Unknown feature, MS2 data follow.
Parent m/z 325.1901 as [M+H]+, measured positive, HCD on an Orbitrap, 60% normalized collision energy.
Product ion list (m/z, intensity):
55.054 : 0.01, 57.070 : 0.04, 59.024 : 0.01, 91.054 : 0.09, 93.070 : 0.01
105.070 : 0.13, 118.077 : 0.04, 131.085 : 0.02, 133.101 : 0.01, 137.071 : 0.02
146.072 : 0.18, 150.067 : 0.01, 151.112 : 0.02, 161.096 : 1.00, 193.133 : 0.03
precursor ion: C20H25N2O2+
fragments: 161.096 C11H13O+, 146.072 C10H10O+, 105.070 C8H9+
formula: C20H24N2O2
groups: amide, benzene ring
smiles: CC(C)(C)c1ccc(C(=O)NNC(=O)CCc2ccccc2)cc1
